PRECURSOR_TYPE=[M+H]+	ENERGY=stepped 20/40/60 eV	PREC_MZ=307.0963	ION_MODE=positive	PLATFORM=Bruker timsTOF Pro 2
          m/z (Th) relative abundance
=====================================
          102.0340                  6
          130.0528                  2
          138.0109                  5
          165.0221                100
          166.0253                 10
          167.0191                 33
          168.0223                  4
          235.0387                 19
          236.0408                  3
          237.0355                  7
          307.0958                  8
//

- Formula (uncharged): C14H15ClN4O2
- Which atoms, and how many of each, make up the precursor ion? C14H16ClN4O2+
- Interpreted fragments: 235.0387 C10H8ClN4O+, 165.0221 C8H6ClN2+, 102.0340 C7H4N+
- What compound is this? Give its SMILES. COC(C)(C)c1noc(Cc2c[nH]c3nccc(Cl)c23)n1
